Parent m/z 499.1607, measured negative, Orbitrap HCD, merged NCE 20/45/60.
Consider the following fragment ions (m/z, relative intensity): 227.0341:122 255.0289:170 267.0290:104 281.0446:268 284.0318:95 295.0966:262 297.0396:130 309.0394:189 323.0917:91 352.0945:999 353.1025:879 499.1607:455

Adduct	[M-H]-
Precursor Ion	C26H27O10-
Neutral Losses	C6H10O4 (an anhydro-deoxyhexose) to 353.1025
Formula	C26H28O10
Rdbe	13
Class	Flavonoids
Smiles	CC(C)=CCc1c(O)cc(O)c2c(=O)c(OC3OC(C)C(O)C(O)C3O)c(-c3ccc(O)cc3)oc12
Name	Baohuoside II
